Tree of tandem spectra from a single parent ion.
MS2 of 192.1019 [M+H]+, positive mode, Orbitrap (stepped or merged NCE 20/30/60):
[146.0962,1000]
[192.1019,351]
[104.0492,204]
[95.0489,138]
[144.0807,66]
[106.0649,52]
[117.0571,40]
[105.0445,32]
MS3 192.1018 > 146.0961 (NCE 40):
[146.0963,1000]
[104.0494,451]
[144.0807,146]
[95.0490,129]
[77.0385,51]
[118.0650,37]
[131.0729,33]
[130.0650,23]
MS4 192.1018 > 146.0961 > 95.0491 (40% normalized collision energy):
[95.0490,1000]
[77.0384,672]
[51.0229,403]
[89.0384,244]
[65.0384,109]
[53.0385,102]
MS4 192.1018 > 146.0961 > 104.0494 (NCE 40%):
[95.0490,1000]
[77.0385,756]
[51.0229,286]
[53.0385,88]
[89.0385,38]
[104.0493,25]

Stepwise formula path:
C11H14NO2+ -(CH2O2)-> C10H12N+ -(C3H6)-> C7H6N+
- Which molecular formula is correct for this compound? C11H13NO2
- Elucidated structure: O=C(O)C1CCCN1c1ccccc1
